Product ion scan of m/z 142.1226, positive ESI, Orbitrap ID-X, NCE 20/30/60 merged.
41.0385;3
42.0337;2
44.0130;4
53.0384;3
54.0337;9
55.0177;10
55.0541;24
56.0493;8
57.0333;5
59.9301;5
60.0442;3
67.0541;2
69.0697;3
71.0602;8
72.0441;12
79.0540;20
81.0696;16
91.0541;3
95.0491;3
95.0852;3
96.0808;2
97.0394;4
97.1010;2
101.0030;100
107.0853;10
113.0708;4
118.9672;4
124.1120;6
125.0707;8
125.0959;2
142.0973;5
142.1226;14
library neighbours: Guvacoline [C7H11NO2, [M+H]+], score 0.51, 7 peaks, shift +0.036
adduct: [M+H-H2O]+
candidate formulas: C8H17NO2 (-0.3 ppm)
formula: C8H17NO2
precursor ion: C8H16NO+
fragments: 124.1120 C8H14N+; 107.0853 C8H11+; 81.0696 C6H9+; 79.0540 C6H7+; 57.0333 C3H5O+; 56.0493 C3H6N+; 55.0541 C4H7+; 55.0177 C3H3O+
neutral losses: H2O (water) to 124.1120
class: Lipids and lipid-like molecules > Fatty Acyls > Fatty acids and conjugates
smiles: O=C(O)CCCCCCCN
name: 8-Aminooctanoic acid
